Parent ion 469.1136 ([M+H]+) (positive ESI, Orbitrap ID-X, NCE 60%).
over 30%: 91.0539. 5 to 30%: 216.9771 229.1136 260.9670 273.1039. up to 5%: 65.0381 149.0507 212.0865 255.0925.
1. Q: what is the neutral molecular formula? C21H26BrFN2O4
2. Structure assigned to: (R)-tert-butyl (4-((3-(benzyloxy)-2-hydroxypropyl)aMino)-5-broMo-2-fluorophenyl)carbaMate
3. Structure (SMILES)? c1(Br)cc(NC(=O)OC(C)(C)C)c(F)cc1NCC(O)COCc1ccccc1
